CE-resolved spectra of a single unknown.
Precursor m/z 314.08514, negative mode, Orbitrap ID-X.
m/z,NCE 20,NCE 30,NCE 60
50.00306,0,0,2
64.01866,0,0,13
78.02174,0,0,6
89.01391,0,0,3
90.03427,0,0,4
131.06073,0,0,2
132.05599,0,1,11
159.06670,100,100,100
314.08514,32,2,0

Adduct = [M-H]-
Formula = C15H11F2N5O
Smiles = O=C(Nc1ccc(F)c(F)c1)c1ccc2nnc(C3CC3)n2n1
